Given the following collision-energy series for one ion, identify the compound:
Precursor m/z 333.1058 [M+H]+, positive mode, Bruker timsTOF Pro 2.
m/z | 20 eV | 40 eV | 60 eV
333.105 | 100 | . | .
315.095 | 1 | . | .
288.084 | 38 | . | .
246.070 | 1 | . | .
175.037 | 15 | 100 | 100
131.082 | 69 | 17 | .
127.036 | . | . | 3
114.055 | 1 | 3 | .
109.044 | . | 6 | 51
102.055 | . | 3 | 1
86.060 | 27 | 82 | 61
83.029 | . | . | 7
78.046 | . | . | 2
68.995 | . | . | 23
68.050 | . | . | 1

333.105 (C14H16F3N2O4+) dominates at low energy and 175.037 (C8H6F3O+) at high energy.
Fragments: 288.084 C13H13F3NO3+, 175.037 C8H6F3O+, 131.082 C5H11N2O2+, 86.060 C4H8NO+, 68.995 CF3+
Formula: C14H15F3N2O4
Smiles: FC(F)(F)Oc1ccc(CC(=O)N2CCOC(C(N)=O)C2)cc1
